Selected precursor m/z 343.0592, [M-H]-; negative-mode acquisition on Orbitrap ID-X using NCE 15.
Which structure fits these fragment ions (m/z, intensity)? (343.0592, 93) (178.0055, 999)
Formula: C16H13ClN4O3
Smiles: Cn1nc(C(=O)NCc2cc(-c3ccc(Cl)cc3)on2)ccc1=O
